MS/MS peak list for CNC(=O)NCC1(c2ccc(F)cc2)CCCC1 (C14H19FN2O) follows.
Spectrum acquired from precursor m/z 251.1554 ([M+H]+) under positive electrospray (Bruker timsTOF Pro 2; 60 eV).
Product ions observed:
83.0298, 36; 89.0391, 4 C7H5+; 109.0452, 100 C7H6F+; 115.0547, 4 C9H7+; 133.0451, 2 C9H6F+
Ion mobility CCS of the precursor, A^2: 156.7
